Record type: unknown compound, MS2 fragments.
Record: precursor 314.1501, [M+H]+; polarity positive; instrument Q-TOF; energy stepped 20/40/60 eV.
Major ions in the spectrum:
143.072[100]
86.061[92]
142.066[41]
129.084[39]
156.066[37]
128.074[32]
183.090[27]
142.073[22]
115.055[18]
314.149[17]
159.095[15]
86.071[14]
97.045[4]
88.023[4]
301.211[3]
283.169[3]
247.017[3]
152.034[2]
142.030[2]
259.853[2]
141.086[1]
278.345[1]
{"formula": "C17H19N3O3", "smiles": "C1COCC(C(=O)NCc2ccc3ncccc3c2)N1C(C)=O"}
